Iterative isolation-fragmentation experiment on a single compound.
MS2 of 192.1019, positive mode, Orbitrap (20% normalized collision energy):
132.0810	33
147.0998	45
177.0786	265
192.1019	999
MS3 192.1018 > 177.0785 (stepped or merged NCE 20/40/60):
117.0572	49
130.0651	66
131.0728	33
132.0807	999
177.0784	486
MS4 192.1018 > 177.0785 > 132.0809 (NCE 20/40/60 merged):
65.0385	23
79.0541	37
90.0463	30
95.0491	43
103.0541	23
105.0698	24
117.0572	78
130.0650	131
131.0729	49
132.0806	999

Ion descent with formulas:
C11H14NO2+ -(CH3)-> C10H11NO2+ -(CHO2)-> C9H10N+
adduct: [M+H]+
formula: C11H13NO2
smiles: CN1CCc2cc(CC(=O)O)ccc21
